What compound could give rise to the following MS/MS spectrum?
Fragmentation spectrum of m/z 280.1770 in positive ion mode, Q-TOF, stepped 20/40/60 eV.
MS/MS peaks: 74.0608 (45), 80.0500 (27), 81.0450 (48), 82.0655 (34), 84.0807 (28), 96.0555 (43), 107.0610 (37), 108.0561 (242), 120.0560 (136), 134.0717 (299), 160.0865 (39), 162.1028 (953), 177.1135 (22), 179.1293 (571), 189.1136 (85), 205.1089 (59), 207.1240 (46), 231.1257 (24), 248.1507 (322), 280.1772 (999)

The [M+H]+ assignment implies a neutral mass of 280.1770 - 1.0073 = 279.1697 Da.
Searched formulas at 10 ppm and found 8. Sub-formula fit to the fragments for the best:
C13H21N5O2 +0.7 ppm, 99%
C13H29NOS2 +2.4 ppm, 17%
C10H22FN5O3 -3.4 ppm, 14%
C11H26N3O3P -5.2 ppm, 39%
C12H25NO6 +5.5 ppm, 38%
In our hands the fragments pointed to C13H21N5O2: +0.7 ppm, RDBE 6.
So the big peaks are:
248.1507 C12H18N5O+, loss of methanol (CH4O)
205.1089 C10H13N4O+, loss of C3H9NO
189.1136 C10H13N4+, loss of C3H9NO2
179.1293 C9H15N4+, loss of C4H7NO2
162.1028 C9H12N3+, loss of C4H10N2O2
134.0717 C7H8N3+, loss of C6H14N2O2
120.0560 C6H6N3+, loss of C7H16N2O2
108.0561 C5H6N3+, loss of C8H16N2O2
81.0450 C4H5N2+, loss of C9H17N3O2
Fragmentation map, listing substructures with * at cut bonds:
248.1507 *CC(N)C(=O)NC1CCCN(c2cccnn2)C1
205.1089 *C(=O)NC1CCCN(c2cccnn2)C1
179.1293 *NC1CCCN(c2cccnn2)C1
162.1028 *C1CCCN(c2cccnn2)C1
Solution: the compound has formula C13H21N5O2 and SMILES C1(NC(=O)C(N)COC)CCCN(c2cccnn2)C1.
Positional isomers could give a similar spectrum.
